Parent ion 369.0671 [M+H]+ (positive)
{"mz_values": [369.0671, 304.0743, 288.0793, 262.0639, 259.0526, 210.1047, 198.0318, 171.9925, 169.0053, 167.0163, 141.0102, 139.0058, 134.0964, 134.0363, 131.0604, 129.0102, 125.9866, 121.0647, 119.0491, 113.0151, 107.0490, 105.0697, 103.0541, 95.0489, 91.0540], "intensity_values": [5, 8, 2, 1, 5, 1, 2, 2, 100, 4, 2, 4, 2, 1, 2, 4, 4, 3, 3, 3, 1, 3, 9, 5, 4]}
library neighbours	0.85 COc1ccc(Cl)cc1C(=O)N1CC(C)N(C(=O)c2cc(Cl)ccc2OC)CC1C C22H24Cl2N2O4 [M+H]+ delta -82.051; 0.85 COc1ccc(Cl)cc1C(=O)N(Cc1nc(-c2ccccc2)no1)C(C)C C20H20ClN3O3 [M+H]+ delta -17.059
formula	C16H17ClN2O4S
precursor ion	C16H18ClN2O4S+
diagnostic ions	91.0540 = benzyl/tropylium
smiles	COc1ccc(Cl)cc1C(=O)NCCc1ccc(S(N)(=O)=O)cc1
instrument	Orbitrap ID-X
collision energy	NCE 20/30/60 merged
